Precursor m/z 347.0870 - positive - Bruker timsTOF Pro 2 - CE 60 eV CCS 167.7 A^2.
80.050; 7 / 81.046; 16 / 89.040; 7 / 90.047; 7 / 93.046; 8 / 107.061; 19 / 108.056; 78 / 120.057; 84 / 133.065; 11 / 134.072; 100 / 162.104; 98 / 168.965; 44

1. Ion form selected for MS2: [M+H]+
2. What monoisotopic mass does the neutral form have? 346.0793
3. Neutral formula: C16H19BrN4
4. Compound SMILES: Brc1ccccc1CNC1CCCN(c2cccnn2)C1
